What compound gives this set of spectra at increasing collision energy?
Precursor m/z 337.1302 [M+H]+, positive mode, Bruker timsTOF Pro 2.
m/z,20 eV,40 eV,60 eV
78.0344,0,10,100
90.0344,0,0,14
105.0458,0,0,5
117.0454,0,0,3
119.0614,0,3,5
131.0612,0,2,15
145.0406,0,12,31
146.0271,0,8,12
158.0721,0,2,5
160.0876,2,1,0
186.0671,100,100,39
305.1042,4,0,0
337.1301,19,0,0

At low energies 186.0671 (C10H8N3O+) dominates the spectrum; 78.0344 (C5H4N+) does so at high energies.
MS2 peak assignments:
186.0671 C10H8N3O+, 90.0344 C6H4N+, 78.0344 C5H4N+
Write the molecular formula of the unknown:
C18H16N4O3
Suggested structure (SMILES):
COC(=O)c1ccccc1NC(=O)c1cnn(-c2ccccn2)c1C
